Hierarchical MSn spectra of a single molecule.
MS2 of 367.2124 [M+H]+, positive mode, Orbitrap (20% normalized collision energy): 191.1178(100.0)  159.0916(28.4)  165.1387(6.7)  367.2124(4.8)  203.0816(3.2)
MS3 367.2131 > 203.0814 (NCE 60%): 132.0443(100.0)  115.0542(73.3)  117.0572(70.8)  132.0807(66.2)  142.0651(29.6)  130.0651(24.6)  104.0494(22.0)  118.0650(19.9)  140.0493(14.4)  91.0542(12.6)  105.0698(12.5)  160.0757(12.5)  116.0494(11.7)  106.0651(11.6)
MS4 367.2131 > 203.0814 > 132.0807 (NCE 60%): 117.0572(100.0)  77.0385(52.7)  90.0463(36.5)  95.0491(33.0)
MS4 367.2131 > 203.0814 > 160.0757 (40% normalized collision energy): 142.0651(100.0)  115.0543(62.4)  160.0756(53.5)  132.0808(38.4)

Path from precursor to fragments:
C21H27N4O2+ -(C10H16N2)-> C11H11N2O2+ -(C2HNO2)-> C9H10N+
C21H27N4O2+ -(C10H16N2)-> C11H11N2O2+ -(CHNO)-> C10H10NO+
Which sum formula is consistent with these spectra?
C21H26N4O2
Enter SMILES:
Cn1cc(C(=O)NCCC2C(=O)Nc3ccccc32)c(C2CCCCC2)n1
